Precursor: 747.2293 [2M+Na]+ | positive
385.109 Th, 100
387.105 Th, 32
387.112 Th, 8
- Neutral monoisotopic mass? 362.1197
- Neutral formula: C19H20ClFN2O2
- Fragmentation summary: 385.109 C19H20ClFN2NaO2+
- Instrument: Bruker timsTOF Pro 2
- Energy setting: 20 eV
- Collision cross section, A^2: 260.9
